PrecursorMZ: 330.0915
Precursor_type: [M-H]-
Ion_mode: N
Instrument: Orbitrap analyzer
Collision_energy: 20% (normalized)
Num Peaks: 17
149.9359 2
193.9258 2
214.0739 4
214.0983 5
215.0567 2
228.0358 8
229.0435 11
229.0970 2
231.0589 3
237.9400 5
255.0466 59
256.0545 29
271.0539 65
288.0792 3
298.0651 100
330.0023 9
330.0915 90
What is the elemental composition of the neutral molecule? C16H17N3O3S. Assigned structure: COc1cccc2c1N(C(=O)c1csc(NC(C)=O)n1)CCC2.
